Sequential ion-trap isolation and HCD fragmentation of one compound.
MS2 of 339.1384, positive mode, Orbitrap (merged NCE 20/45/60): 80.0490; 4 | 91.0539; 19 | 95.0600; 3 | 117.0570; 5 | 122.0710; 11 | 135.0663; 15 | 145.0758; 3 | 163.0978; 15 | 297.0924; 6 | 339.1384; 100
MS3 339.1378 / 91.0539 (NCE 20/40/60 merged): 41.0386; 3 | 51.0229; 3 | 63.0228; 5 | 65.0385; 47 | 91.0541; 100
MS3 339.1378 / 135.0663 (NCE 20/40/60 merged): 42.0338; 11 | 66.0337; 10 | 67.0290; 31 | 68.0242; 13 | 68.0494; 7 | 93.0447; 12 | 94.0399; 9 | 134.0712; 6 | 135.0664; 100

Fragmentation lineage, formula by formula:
C17H19N6S+, minus C10H12N6S gives C7H7+
Identify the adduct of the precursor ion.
[M+H]+
Anyone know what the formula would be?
C17H18N6S
Predicted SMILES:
CCCc1cc(-c2nn3c(Cc4ccccc4)nnc3s2)n(C)n1
